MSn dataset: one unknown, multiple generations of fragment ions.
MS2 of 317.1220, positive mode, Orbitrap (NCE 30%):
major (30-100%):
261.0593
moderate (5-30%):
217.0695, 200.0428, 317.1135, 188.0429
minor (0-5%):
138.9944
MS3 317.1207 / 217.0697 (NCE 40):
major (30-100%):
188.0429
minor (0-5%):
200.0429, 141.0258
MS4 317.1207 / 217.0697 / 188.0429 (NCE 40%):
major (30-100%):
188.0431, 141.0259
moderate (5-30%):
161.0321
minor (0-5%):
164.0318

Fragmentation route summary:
C13H16F3N4O2+, minus C5H8O2 gives C8H8F3N4+, minus CH3N gives C7H5F3N3+
ADDUCT	[M+H]+
FORMULA	C13H15F3N4O2
SMILES	CC(C)(C)OC(=O)NCc1nnc2cc(C(F)(F)F)ccn12
